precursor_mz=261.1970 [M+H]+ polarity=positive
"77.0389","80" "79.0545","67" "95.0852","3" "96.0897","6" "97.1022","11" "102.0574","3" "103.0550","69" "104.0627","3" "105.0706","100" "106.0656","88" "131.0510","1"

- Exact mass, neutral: 260.1889
- What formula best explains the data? C16H24N2O
- What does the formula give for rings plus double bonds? 6
- Propose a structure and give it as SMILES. NC(CC(=O)NCC1CCCCC1)c1ccccc1
- Instrument: Bruker timsTOF Pro 2
- Collision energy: 60 eV
- Collision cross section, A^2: 172.3
